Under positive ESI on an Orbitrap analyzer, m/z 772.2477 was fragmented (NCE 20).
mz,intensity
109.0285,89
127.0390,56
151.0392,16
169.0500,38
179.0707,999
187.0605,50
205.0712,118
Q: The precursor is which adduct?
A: [M+H]+
Q: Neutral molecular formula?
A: C37H41NO17
Q: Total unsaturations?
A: 18
Q: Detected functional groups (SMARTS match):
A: carboxylic acid, ester, amide, phenol, alcohol, methoxy, glycoside
Q: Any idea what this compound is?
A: Amidepsine H
Q: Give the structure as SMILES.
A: COc1cc(C)c(C(=O)Oc2cc(C)c(C(=O)Oc3cc(C)c(C(=O)NC(C)C(=O)O)c(O)c3)c(OC3OC(CO)C(O)C(O)C3OC(C)=O)c2)c(OC)c1
